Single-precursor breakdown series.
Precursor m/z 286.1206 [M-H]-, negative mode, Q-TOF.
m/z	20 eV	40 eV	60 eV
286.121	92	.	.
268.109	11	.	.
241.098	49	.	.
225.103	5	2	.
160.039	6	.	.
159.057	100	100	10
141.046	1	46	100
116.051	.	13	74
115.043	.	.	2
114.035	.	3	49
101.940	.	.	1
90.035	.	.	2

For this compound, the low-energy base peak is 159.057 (C9H7N2O-) and the high-energy base peak is 141.046 (C9H5N2-).
FORMULA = C15H17N3O3
SMILES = NC(=O)C1(O)CCN(C(=O)c2cccc3cc[nH]c23)CC1
